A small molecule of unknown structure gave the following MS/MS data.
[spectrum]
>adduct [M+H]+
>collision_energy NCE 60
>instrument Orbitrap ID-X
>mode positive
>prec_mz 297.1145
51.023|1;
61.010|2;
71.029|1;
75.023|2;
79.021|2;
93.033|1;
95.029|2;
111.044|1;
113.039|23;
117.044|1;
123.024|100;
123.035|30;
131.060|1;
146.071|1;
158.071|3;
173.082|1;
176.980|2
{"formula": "C16H13FN4O", "smiles": "N(C(=O)c1ccc(F)cc1)c1cccc(-c2ncn(C)n2)c1"}
